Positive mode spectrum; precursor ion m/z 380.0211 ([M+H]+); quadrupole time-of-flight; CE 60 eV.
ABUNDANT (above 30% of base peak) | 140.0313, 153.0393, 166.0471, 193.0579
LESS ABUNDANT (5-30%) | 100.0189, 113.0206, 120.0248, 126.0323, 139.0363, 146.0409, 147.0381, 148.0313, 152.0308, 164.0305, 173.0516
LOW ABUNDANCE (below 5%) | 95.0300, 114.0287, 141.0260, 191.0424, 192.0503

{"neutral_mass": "379.0132", "precursor_ion": "C16H13BrF2N3O+", "fragments": "193.0579 C10H7F2N2+, 192.0503 C10H6F2N2+, 164.0305 C9H4F2N+, 114.0287 C6H4F2+, 113.0206 C6H3F2+", "formula": "C16H12BrF2N3O", "rdbe": "11", "groups": "benzene ring; pyridine; pyrazole; aryl fluoride; aryl bromide", "smiles": "Cc1cc(Br)cn(Cc2ccn(-c3c(F)cccc3F)n2)c1=O"}
